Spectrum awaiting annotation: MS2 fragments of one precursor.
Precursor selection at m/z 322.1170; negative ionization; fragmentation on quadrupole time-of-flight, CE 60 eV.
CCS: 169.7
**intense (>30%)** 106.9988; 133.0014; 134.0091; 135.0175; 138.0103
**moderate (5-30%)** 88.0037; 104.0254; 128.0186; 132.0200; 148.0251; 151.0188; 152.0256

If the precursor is [M-H]-, then M = 322.1170 + 1.0073 = 323.1243 Da.
Filtering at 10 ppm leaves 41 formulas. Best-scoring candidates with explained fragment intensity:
C16H16F3N3O -0.8 ppm, 97%
C9H13F4N9 +3.9 ppm, 92%
C13H17N5O5 +4.0 ppm, 93%
C13H17F4N3O2 -4.4 ppm, 89%
The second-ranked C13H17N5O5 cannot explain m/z 128.0186, whereas C16H16F3N3O assigns it as C5H2F2N2-.
We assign C16H16F3N3O, which fits the MS/MS peaks best (-0.8 ppm; RDBE = 9).
What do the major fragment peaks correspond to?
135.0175 C4H2F3N2-, loss of C12H13NO
134.0091 C4HF3N2-, loss of C12H14NO
133.0014 C4F3N2-, loss of C12H15NO
128.0186 C5H2F2N2-, loss of C11H13FNO
104.0254 C5H2N3-, loss of C11H13F3O
Output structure CN(CC1(c2ccccc2)CC1)C(=O)c1nc[nH]c1C(F)(F)F, formula C16H16F3N3O.
